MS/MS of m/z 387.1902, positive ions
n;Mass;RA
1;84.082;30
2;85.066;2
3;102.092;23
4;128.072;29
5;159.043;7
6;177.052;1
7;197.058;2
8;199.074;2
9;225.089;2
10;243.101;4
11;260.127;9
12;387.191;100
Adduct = [M+H]+
Formula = C19H25F3N2O3
Fragments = 128.072 C6H10NO2+, 102.092 C5H12NO+, 84.082 C5H10N+
Diagnostic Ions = 84.082 = tetrahydropyridinium (piperidine type)
Groups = alcohol; urea; benzene ring; piperidine; trifluoromethyl
Smiles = C1CCN(C(=O)NCC2(c3cccc(C(F)(F)F)c3)CCOCC2)CC1O
Instrument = Bruker timsTOF Pro 2
Collision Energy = 20/40/60 eV combined
Ccs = 183.2
